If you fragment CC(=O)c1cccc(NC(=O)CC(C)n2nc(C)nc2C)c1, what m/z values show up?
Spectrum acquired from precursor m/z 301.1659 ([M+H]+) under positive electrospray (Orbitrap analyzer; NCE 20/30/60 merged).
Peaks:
#mass	I(rel) (%)
43.018	4
57.044	3
69.033	5
91.054	19
98.071	100
119.049	10
134.060	15
137.059	6
147.055	4
162.055	37
162.091	7
166.097	23
204.102	20
301.166	62
